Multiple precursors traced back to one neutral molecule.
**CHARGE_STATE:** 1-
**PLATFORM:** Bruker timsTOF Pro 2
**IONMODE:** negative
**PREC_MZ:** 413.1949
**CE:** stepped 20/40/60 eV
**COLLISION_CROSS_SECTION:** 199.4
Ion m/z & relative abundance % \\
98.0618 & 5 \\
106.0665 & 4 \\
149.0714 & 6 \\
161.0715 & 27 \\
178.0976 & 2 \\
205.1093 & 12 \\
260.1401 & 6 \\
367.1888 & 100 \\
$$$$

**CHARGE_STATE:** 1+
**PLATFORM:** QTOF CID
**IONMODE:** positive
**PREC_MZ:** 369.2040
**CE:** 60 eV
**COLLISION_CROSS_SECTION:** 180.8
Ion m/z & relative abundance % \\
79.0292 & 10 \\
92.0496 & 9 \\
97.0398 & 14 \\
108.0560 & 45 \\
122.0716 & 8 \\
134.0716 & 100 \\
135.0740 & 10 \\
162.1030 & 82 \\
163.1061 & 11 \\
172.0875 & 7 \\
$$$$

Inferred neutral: 368.1967 from 413.1949 as [M+HCOO]-; 368.1967 from 369.2040 as [M+H]+
1. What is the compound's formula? C19H24N6O2
2. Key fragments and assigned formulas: from the [M+HCOO]- precursor, 367.1888 C19H23N6O2-; 260.1401 C14H18N3O2-; 205.1093 C10H13N4O-; 161.0715 C9H9N2O-; 149.0714 C8H9N2O-
3. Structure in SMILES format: O=C(CCNC(=O)C1CCCN(c2ncccn2)C1)NCc1cccnc1
